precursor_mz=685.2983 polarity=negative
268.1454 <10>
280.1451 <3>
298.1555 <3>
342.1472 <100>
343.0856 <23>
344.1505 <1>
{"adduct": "[2M-H]-", "formula": "C18H21N3O4", "smiles": "N#CCc1cccc(C(=O)N2CCN(C3(C(=O)O)CCOC3)CC2)c1", "instrument": "Bruker timsTOF Pro 2", "collision_energy": "40 eV", "ccs": "269.5"}
